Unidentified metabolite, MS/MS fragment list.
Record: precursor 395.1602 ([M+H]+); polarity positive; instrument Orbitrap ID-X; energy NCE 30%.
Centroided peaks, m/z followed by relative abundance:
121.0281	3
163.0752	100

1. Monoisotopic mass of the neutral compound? 394.1529
2. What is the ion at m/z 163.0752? C10H11O2+
3. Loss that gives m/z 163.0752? C12H12N2O3
4. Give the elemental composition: C22H22N2O5
5. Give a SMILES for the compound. CCCOc1cccc(C(=O)Nc2cc(NC(=O)c3ccco3)ccc2OC)c1
6. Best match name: N-{4-methoxy-3-[(3-propoxybenzoyl)amino]phenyl}-2-furamide
